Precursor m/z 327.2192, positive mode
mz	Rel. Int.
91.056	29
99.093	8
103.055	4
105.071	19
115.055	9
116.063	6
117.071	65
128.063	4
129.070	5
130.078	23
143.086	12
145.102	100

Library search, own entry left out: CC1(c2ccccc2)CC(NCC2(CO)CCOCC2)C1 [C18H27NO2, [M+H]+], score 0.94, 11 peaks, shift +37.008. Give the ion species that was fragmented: [M+H]+. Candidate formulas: C18H31ClN2O (-1.7 ppm), C13H28F2N4O3 (-3.1 ppm), C19H26N4O (+3.9 ppm), C18H30O5 (+8.0 ppm); 19 CHNOPSFCl formulas within 10 ppm. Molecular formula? C19H26N4O. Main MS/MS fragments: 145.102 C11H13+, 117.071 C9H9+, 91.056 C7H7+. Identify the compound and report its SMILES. Cc1noc(C2CN(CC3(C)CC3c3ccccc3)CCN2C)n1. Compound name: rac-1-methyl-2-(3-methyl-1,2,4-oxadiazol-5-yl)-4-{[(1R,2S)-1-methyl-2-phenylcyclopropyl]methyl}piperazine. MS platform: Bruker timsTOF Pro 2. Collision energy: 40 eV. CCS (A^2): 178.4.
